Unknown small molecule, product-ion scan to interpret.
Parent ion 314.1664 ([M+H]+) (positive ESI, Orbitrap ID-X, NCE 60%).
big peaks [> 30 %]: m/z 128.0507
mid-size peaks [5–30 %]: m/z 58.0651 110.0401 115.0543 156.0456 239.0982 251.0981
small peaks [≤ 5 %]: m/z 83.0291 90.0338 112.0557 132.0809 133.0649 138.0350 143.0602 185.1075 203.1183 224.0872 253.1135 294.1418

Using [M+H]+, the arithmetic 314.1664 - 1.0073 gives 313.1591 Da for M.
Mass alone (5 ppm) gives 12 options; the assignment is C18H20FN3O, error +0.3 ppm, RDBE 10.
Diagnostic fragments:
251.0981 C16H12FN2+, loss of C2H9NO
239.0982 C15H12FN2+, loss of C3H9NO
115.0543 C9H7+, loss of C9H14FN3O
110.0401 C6H5FN+, loss of C12H16N2O
58.0651 C3H8N+, loss of C15H13FN2O
Bond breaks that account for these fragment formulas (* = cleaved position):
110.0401 *c1ccc(F)c(C)n1
Our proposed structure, CCN1CCc2c(cccc2NC(=O)c2ccc(F)c(C)n2)C1, matches the formula C18H20FN3O.
